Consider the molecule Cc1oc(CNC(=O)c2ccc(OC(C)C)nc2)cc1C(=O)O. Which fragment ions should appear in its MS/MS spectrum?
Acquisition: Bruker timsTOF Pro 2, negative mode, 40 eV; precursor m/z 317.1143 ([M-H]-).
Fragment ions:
82.030 9
93.022 14
94.029 12
121.018 11
171.057 10
173.035 21
175.051 12
185.072 9
187.051 14
188.072 9
201.031 100
213.067 13
215.047 19
217.099 6
229.062 26
231.078 8
